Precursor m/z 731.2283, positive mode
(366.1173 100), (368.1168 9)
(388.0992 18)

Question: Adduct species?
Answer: [2M+H]+
Question: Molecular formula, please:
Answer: C18H20FNO4S
Question: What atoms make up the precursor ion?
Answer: C36H41F2N2O8S2+
Question: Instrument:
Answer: Bruker timsTOF Pro 2
Question: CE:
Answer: 20 eV
Question: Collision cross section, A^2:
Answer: 264.6
